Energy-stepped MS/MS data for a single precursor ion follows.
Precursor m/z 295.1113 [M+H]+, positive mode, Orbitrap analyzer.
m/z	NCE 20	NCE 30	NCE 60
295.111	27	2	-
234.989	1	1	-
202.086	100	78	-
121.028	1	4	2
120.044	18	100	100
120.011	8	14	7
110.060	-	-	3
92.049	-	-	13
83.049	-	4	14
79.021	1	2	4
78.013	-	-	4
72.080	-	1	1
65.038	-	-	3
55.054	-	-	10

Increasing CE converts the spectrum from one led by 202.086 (C12H12NO2+) to one led by 120.044 (C7H6NO+).
Q: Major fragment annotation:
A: 202.086 C12H12NO2+, 120.044 C7H6NO+, 120.011 C3H6NO2S+, 92.049 C6H6N+, 83.049 C5H7O+
Q: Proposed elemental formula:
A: C14H18N2O3S
Q: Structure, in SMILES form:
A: CC1CC1C(=O)Nc1ccc(C(=O)N=S(C)(C)=O)cc1
